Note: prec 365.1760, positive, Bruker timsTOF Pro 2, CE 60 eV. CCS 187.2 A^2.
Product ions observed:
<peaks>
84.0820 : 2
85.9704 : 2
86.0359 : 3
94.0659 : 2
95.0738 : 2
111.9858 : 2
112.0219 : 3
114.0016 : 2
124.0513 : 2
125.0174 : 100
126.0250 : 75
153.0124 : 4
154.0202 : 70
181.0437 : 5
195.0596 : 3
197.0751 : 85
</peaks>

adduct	[M+H]+
formula	C16H24N6O2S
smiles	n1cn(C2CCN(C(=O)Nc3sc(C)nc3CC(C)C)CC2)c(=O)[nH]1
